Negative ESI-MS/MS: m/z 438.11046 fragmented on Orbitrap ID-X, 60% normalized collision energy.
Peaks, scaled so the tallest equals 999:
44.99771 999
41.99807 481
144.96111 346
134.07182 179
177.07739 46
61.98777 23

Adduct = [M+HCOO]-
Neutral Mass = 393.1123
Candidate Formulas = C18H21Cl2N5O (-0.1 ppm), C13H17F6N3O4 (-0.2 ppm), C24H15N3O3 (+2.3 ppm), C18H23ClF3NOS (-4.7 ppm); 79 CHNOPSFCl formulas within 5 ppm
Formula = C18H21Cl2N5O
Diagnostic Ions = 41.99807 = cyanate
Rdbe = 10
Smiles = Cc1nc2n(n1)CC(NC(=O)N1CCCC1c1ccc(Cl)c(Cl)c1)CC2
